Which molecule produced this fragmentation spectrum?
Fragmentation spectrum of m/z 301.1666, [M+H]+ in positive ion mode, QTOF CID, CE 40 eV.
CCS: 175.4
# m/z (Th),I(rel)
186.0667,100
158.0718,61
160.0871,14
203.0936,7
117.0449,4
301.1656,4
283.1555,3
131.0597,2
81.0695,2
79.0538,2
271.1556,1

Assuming [M+H]+, what neutral mass results? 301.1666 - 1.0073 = 300.1593 Da.
Formula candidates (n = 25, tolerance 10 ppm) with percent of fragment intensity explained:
C8H22ClFN8O +1.4 ppm, 57%
C16H20N4O2 +2.3 ppm, 100%
C11H21ClN8 +5.2 ppm, 57%
C9H17FN10O +7.5 ppm, 69%
Best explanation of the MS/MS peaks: C16H20N4O2 (+2.3 ppm, RDBE 9).
Fragment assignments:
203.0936 C10H11N4O+, loss of C6H10O
186.0667 C10H8N3O+, loss of C6H13NO
160.0871 C9H10N3+, loss of C7H11NO2
158.0718 C9H8N3+, loss of C7H13NO2
Substructures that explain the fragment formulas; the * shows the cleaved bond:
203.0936 *NC(=O)c1ccc(-c2nnc(C)[nH]2)cc1
186.0667 *C(=O)c1ccc(-c2nnc(C)[nH]2)cc1
160.0871 *c1ccc(-c2nnc(C)[nH]2)cc1
158.0718 *c1ccc(-c2nnc(C)[nH]2)cc1
Candidate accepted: Cc1nnc(-c2ccc(C(=O)NC3CCOC3(C)C)cc2)[nH]1, C16H20N4O2.
